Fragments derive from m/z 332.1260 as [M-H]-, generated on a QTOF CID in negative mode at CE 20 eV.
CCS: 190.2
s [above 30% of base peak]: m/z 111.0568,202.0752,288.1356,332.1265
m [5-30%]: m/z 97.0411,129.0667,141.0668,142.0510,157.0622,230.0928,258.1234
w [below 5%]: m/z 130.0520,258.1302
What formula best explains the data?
C16H19N3O5
Compound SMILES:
COc1cc(-c2noc(CN3CCOCC3C(=O)O)n2)ccc1C
